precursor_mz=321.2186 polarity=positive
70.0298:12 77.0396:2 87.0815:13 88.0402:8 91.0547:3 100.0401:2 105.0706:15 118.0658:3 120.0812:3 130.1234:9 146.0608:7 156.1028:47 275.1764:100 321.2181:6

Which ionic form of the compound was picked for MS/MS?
[M+H]+
Top-ranked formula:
C18H28N2O3
What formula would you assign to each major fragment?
275.1764 C16H23N2O2+; 156.1028 C8H14NO2+; 105.0706 C8H9+; 87.0815 C5H11O+; 70.0298 C3H4NO+
Which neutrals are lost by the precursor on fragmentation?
C2H6O (ethanol) to 275.1764
Anyone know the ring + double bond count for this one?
6
Notes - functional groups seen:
urea, benzene ring, morpholine
Propose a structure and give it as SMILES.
CCOCc1ccccc1CNC(=O)N1CCOC(C)(CC)C1
Instrument:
Bruker timsTOF Pro 2
Collision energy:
20/40/60 eV combined
